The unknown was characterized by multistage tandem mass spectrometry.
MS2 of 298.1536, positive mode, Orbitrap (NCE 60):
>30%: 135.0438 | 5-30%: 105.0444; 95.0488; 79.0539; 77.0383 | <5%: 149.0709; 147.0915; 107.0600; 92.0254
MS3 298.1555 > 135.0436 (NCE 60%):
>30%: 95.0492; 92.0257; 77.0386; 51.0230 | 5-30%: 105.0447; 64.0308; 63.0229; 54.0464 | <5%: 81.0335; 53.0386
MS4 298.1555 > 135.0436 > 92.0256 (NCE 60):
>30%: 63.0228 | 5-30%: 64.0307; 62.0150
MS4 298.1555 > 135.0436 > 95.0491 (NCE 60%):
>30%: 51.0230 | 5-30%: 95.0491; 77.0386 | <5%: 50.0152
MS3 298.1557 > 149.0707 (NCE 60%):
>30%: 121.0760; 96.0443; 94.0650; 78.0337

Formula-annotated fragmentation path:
C17H20N3O2+ -(C9H13N3)-> C8H7O2+ -(C2H3O)-> C6H4O+
C17H20N3O2+ -(C9H13N3)-> C8H7O2+ -(C2O)-> C6H7O+
1. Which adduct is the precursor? [M+H]+
2. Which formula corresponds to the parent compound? C17H19N3O2
3. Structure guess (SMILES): COc1ccccc1C(=O)NC1CCN(c2ccccn2)C1
